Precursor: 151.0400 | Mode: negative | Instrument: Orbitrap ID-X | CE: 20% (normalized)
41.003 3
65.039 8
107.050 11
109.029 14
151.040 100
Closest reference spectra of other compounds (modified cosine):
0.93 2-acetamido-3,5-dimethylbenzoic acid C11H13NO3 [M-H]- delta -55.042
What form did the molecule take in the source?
[M-H]-
What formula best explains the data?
C8H8O3
Structural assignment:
CC(=O)c1cc(O)cc(O)c1
Identity:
3',5'-Dihydroxyacetophenone
